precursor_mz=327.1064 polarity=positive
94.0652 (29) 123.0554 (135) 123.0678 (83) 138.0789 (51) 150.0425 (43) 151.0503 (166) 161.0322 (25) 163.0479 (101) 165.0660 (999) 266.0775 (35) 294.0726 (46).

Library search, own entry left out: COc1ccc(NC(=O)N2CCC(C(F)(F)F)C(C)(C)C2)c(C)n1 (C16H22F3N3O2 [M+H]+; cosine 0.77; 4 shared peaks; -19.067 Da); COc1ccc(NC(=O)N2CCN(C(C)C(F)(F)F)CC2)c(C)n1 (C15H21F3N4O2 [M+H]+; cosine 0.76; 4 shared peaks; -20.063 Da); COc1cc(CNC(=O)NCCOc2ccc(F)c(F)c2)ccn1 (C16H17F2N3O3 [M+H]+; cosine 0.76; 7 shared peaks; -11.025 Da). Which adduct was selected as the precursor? [M+H]+. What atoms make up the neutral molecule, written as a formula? C14H13F3N4O2. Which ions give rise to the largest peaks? 165.0660 C8H9N2O2+, 151.0503 C7H7N2O2+, 123.0554 C6H7N2O+. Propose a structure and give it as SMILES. COc1cc(CNC(=O)c2cc(C(F)(F)F)nc(C)n2)ccn1. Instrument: Orbitrap ID-X. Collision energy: NCE 60%.
